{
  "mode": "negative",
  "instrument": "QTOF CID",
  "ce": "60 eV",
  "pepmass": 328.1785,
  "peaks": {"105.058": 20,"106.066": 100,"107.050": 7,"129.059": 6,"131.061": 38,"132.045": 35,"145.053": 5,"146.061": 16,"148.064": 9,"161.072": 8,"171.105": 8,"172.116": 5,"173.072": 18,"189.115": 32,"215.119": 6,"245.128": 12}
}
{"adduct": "[M-H]-", "neutral_mass": "329.1852", "candidate_formulas": "C9H25ClFN9O (+1.0 ppm), C17H23N5O2 (+1.8 ppm), C10H28FN7S2 (+7.9 ppm); 26 CHNOPSFCl formulas within 10 ppm", "formula": "C17H23N5O2", "smiles": "Cc1cc(C(=O)NCc2cnn(C)n2)ccc1NC(=O)CC(C)C"}
